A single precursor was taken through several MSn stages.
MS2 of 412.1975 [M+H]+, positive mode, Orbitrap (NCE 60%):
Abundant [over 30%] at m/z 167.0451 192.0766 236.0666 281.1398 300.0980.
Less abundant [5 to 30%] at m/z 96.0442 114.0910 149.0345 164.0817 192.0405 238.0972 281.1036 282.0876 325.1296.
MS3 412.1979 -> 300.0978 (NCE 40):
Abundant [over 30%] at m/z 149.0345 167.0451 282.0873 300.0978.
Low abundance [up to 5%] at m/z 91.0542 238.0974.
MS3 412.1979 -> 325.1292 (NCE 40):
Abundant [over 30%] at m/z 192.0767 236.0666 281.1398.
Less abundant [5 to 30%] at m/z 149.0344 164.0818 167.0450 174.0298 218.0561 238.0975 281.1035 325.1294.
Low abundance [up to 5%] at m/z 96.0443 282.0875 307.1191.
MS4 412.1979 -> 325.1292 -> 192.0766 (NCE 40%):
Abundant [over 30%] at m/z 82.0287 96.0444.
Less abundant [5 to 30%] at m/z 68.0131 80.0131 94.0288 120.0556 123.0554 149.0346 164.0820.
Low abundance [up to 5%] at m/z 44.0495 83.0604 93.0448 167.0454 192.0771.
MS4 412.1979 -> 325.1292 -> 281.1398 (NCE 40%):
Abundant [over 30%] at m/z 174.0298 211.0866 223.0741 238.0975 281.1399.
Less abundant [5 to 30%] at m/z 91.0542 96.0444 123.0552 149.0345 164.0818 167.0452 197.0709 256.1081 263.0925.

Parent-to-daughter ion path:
C21H26N5O4+ -(C4H9NO)-> C17H17N4O3+ -(CO2)-> C16H17N4O+
{"formula": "C21H25N5O4", "smiles": "Cc1ccc(-n2c(=O)[nH]c3c(C(=O)NCCN4CCOCC4)cn(C)c3c2=O)cc1"}
